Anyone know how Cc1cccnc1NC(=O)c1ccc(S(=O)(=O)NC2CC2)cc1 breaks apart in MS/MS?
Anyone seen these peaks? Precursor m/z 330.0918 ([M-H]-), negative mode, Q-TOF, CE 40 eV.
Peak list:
{93.0326 / 0.02, 107.0607 / 0.03 = C6H7N2-, 120.0119 / 0.27 = C3H6NO2S-, 133.0410 / 0.14 = C7H5N2O-, 139.9936 / 0.48, 192.0695 / 0.14, 196.0435 / 0.27 = C9H10NO2S-, 210.0795 / 1.00 = C13H10N2O-}
